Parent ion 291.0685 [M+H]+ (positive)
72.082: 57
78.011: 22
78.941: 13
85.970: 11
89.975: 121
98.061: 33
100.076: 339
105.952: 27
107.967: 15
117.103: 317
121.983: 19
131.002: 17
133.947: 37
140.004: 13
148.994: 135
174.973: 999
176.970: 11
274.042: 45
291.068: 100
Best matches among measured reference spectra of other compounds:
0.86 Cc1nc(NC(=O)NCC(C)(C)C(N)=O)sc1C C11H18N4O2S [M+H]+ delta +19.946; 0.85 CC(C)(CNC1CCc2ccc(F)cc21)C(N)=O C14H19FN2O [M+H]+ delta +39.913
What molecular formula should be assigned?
C10H15ClN4O2S
Please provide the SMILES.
Cc1nsc(NC(=O)NCC(C)(C)C(N)=O)c1Cl
Which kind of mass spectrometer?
Bruker timsTOF Pro 2
Which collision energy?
20/40/60 eV combined
Collision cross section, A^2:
163.0
